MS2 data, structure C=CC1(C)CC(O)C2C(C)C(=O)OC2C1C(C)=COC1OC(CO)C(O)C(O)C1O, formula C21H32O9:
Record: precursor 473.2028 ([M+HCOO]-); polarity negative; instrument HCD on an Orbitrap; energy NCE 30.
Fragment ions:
TALL, > 30 %: [44.998]
MEDIUM, 5–30 %: [71.013 161.045]
